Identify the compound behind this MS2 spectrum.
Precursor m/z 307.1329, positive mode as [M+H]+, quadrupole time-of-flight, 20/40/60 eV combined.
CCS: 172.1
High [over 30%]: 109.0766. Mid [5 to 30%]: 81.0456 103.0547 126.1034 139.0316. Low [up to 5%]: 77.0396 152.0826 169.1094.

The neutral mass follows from [M+H]+ as 307.1329 - 1.0073 = 306.1256 Da.
Taking C15H19ClN4O from the 41 candidates at 10 ppm (+2.9 ppm error, RDBE 8).
Top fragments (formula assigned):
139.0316 C8H8Cl+, loss of C7H12N4O
126.1034 C6H12N3+, loss of C9H8ClNO
109.0766 C6H9N2+, loss of C9H11ClN2O
103.0547 C8H7+, loss of C7H13ClN4O
81.0456 C4H5N2+, loss of C11H15ClN2O
The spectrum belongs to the C15H19ClN4O compound CCn1ccc(CNC(=O)NC(C)c2ccc(Cl)cc2)n1.
